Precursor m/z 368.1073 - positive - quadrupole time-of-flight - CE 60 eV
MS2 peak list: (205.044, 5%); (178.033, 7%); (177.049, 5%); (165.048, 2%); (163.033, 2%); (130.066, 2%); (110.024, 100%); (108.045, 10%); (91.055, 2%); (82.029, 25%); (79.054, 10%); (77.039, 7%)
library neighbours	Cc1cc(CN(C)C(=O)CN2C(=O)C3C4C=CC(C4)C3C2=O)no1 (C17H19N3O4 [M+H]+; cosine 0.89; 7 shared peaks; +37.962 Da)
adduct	[M+H]+
neutral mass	367.0991
formula	C19H17N3O3S
fragments	205.044 C10H9N2OS+; 178.033 C9H8NOS+; 177.049 C9H9N2S+; 110.024 C5H4NO2+; 108.045 C6H6NO+; 82.029 C4H4NO+; 79.054 C6H7+; 77.039 C6H5+
smiles	N#Cc1c(NC(=O)CN2C(=O)C3C4C=CC(C4)C3C2=O)sc2c1CCC2
